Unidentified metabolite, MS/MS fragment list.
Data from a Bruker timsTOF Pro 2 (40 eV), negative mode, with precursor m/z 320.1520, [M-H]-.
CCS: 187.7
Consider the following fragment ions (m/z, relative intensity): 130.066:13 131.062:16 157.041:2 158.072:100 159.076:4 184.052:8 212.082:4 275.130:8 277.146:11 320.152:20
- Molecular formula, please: C18H19N5O
- Assigned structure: Cn1ncc2c1CC(C(=O)Nc1cccc(-c3cn[nH]c3)c1)CC2
